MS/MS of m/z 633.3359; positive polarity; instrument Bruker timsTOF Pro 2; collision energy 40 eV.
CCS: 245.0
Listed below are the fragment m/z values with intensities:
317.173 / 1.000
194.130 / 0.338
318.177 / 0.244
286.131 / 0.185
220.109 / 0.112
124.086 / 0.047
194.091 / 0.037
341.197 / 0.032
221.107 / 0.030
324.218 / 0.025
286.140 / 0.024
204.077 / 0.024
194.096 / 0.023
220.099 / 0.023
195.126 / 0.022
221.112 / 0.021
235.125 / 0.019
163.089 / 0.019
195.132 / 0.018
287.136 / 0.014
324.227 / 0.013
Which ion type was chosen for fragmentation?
[2M+H]+
Which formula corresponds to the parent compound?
C15H20N6O2
Annotated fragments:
317.173 C15H21N6O2+; 286.131 C14H16N5O2+; 220.109 C11H14N3O2+; 194.130 C10H16N3O+; 124.086 C6H10N3+
Detected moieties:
amide, lactam, imidazole
Top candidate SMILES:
CN1C(=O)CCC(C(=O)Nc2nccn2C)C1c1nccn1C
